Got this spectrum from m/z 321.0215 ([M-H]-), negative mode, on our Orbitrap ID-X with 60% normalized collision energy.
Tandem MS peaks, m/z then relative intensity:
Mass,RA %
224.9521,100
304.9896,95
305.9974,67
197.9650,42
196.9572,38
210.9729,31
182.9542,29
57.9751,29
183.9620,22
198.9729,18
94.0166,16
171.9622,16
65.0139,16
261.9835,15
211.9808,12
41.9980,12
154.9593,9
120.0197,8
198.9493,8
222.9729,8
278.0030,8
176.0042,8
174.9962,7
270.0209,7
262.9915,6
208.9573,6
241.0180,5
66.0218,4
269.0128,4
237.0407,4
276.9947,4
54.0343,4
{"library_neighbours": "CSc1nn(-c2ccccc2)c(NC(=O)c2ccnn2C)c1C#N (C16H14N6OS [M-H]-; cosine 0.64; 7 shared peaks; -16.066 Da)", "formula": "C13H11ClN4O2S", "neutral_losses": "CH3 (a methyl radical) to 305.9974", "smiles": "COc1ccc(Cl)c2sc(NC(=O)c3ccnn3C)nc12"}
